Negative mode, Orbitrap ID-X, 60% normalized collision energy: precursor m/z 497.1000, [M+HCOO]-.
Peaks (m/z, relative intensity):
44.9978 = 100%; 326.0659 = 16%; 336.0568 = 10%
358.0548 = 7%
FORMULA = C21H19F3N2O4S
SMILES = CCOC(=O)Cn1nc(C(F)(F)F)cc1-c1ccc(-c2cccc(S(C)(=O)=O)c2)cc1
NAME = Rovazolac
